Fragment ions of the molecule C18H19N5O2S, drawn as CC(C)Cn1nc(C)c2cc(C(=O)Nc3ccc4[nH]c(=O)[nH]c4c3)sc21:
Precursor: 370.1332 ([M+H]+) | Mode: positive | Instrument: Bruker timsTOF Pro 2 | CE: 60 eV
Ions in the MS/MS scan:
148.0517[100], 165.0129[77], 106.0537[34], 105.0458[32], 139.0334[24], 121.0405[22], 137.0180[21], 176.0470[13], 180.0235[12], 95.9914[11], 95.0614[10], 110.0067[8], 112.0224[7], 93.0456[7], 134.0480[6], 162.0377[5], 150.0662[5], 133.0406[5], 120.0564[4], 153.0121[4]
Collision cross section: 198.5
